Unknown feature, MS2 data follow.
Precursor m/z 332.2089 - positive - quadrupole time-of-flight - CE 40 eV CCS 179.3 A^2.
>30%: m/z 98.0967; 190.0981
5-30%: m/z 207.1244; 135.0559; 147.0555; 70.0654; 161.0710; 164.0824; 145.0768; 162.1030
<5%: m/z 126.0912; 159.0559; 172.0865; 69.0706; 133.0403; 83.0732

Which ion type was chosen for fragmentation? [M+H]+. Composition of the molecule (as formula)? C17H25N5O2. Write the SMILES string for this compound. CC1(C(=O)N2CCN(c3ncccc3C(N)=O)CC2)CCCNC1. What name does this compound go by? 2-[4-(3-methylpiperidine-3-carbonyl)piperazin-1-yl]pyridine-3-carboxamide.
